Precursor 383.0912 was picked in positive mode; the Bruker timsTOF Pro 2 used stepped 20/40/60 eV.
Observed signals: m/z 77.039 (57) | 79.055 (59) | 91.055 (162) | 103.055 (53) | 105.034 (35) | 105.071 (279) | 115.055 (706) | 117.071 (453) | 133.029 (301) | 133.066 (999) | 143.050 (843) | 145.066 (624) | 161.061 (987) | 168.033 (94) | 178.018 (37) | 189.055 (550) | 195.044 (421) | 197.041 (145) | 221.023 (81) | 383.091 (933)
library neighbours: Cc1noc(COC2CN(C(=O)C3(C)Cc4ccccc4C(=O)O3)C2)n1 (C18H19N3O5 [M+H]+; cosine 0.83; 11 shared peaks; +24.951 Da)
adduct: [M+H]+
formula: C19H15ClN4O3
smiles: CC1(C(=O)Nc2cc(Cl)ccc2-n2cncn2)Cc2ccccc2C(=O)O1
